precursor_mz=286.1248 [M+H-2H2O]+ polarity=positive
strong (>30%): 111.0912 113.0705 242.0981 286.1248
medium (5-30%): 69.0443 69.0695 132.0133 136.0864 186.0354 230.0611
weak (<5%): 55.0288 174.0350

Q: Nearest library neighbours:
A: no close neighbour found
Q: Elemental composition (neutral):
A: C17H20FNO4
Q: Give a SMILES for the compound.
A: COC(=O)C1CC12CCN(C(=O)COc1ccc(F)cc1)CC2
Q: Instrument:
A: Orbitrap ID-X
Q: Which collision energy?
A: NCE 60%
